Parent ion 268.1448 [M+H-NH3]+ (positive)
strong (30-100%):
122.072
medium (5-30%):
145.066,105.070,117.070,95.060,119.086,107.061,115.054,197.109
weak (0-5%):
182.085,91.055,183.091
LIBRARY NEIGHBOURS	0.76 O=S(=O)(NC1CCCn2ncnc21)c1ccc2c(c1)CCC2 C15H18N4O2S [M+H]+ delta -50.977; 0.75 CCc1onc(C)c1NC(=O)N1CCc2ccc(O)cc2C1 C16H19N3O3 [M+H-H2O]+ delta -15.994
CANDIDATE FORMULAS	C16H20N4O (+1.3 ppm), C12H25FO6 (+2.0 ppm), C15H25ClN2O (-5.2 ppm); 17 CHNOPSFCl formulas within 10 ppm
FORMULA	C16H20N4O
DIAGNOSTIC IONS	91.055 = benzyl/tropylium
SMILES	c12[nH]ncc1CN(C(=O)CCc1cccc(CN)c1)CC2
INSTRUMENT	Bruker timsTOF Pro 2
COLLISION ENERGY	40 eV
CCS	154.7
